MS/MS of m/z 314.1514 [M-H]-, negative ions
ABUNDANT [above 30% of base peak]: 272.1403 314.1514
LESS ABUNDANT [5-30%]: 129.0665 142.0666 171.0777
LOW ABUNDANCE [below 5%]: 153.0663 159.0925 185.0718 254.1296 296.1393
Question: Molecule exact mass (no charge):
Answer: 315.1583
Question: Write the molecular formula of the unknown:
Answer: C17H21N3O3
Question: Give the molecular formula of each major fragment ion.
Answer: 296.1393 C17H18N3O2-, 272.1403 C15H18N3O2-, 254.1296 C15H16N3O-, 185.0718 C11H9N2O-, 171.0777 C7H11N2O3-, 159.0925 C10H11N2-, 142.0666 C10H8N-, 129.0665 C5H9N2O2-
Question: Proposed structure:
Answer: CC(=O)N1CC(O)CC1C(=O)NCCc1cc2ccccc2[nH]1
Question: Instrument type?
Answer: Bruker timsTOF Pro 2
Question: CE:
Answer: 20 eV
Question: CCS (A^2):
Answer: 170.7
